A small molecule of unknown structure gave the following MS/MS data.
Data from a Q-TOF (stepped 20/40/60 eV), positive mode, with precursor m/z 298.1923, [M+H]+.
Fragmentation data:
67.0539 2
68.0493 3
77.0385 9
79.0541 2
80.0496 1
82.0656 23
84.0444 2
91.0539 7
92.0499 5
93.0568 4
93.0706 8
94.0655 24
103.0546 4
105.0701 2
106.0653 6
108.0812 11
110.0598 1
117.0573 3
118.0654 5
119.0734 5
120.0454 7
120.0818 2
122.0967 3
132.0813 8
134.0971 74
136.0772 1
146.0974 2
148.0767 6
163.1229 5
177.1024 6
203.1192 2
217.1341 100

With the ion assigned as [M+H]+, the free molecule has mass 298.1923 - 1.0073 = 297.1850.
Entry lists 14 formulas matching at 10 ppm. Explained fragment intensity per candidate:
C16H28NO2P -2.5 ppm, 97%
C18H23N3O +3.1 ppm, 100%
C8H21F2N9O +4.4 ppm, 72%
C11H20FN9 +8.3 ppm, 95%
With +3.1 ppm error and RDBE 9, C18H23N3O fits the fragments better than the alternatives.
Fragment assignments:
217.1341 C13H17N2O+, loss of C5H7N
134.0971 C9H12N+, loss of C9H12N2O
132.0813 C9H10N+, loss of C9H14N2O
108.0812 C7H10N+, loss of C11H14N2O
94.0655 C6H8N+, loss of C12H16N2O
82.0656 C5H8N+, loss of C13H16N2O
77.0385 C6H5+, loss of C12H19N3O; phenyl
Here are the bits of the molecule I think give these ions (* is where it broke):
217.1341 *C1CCCN1CCC(=O)Nc1ccccc1
134.0971 *CCCC(*)c1cccn1C
132.0813 *CCCC(*)c1cccn1C
108.0812 *CC(*)c1cccn1C
The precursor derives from 3-[2-(1-methyl-1H-pyrrol-2-yl)pyrrolidin-1-yl]-N-phenylpropanamide (C18H23N3O), SMILES Cn1cccc1C1CCCN1CCC(=O)Nc1ccccc1.
